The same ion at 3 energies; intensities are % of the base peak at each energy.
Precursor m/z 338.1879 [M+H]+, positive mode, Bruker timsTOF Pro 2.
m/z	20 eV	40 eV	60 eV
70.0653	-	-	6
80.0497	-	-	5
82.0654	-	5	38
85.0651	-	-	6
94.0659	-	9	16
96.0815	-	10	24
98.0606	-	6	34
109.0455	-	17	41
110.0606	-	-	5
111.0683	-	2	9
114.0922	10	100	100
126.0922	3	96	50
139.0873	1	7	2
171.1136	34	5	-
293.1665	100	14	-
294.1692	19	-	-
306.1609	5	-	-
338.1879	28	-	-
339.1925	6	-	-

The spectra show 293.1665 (C16H22FN2O2+) as the strongest signal at low energy, with 114.0922 (C6H12NO+) taking its place at high energy.
- Assign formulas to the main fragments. 293.1665 C16H22FN2O2+; 171.1136 C8H15N2O2+; 126.0922 C7H12NO+; 114.0922 C6H12NO+; 109.0455 C7H6F+; 98.0606 C5H8NO+; 96.0815 C6H10N+; 82.0654 C5H8N+
- Composition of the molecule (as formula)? C17H24FN3O3
- Candidate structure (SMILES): COCC1(C(N)=O)CCCN1CC(=O)N(C)Cc1ccccc1F
